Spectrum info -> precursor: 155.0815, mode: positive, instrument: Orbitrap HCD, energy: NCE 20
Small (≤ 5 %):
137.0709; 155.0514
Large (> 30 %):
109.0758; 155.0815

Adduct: [M+H]+
Formula: C7H10N2O2
Smiles: CC(C(=O)O)c1cnn(C)c1
